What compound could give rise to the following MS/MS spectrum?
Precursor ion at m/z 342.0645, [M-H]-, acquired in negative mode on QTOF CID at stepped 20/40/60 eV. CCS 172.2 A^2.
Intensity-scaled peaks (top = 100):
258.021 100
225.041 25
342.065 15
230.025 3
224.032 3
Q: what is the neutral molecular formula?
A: C13H12F3N5OS
Q: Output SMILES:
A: C1CN(c2ccc(C(F)(F)F)cc2)C(=O)C1Sc1nnnn1C
Q: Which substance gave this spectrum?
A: 3-[(1-methyl-1H-1,2,3,4-tetrazol-5-yl)sulfanyl]-1-[4-(trifluoromethyl)phenyl]pyrrolidin-2-one
